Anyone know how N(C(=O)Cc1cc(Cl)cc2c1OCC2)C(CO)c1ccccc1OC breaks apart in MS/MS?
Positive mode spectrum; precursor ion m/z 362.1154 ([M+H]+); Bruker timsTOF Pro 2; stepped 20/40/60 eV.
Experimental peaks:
**big peaks (above 30% of base peak)** 91.054; 121.065; 151.076; 167.027; 212.048
**mid-size peaks (5-30%)** 77.039; 79.054; 103.055; 105.070; 108.057; 109.065; 118.042; 119.049; 123.081; 133.065; 139.031; 150.092
**small peaks (below 5%)** 107.049
Ion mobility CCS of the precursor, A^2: 179.3
